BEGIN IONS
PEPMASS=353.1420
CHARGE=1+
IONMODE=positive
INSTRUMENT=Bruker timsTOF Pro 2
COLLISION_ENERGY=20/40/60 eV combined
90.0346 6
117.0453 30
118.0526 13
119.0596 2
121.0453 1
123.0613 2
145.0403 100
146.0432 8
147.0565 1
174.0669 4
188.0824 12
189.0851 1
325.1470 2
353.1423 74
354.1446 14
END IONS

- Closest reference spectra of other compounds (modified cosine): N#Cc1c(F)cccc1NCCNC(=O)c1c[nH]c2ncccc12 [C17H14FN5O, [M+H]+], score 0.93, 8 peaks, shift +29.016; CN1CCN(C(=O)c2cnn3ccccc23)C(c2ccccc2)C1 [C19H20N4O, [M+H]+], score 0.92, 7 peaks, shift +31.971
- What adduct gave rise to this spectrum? [M+H]+
- Monoisotopic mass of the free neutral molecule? 352.1336
- Formula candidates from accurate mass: C17H22FN2O3P (-1.4 ppm), C19H17FN4O2 (+3.3 ppm), C13H24F4O4S (+4.5 ppm), C14H17F5N4O (+7.0 ppm); 77 CHNOPSFCl formulas within 10 ppm
- Deduce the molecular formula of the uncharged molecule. C19H17FN4O2
- Note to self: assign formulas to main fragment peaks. 118.0526 C7H6N2+, 117.0453 C7H5N2+
- Give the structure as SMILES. Cc1cc(F)ccc1C1C(=O)NCCN1C(=O)c1ccn2ccnc2c1
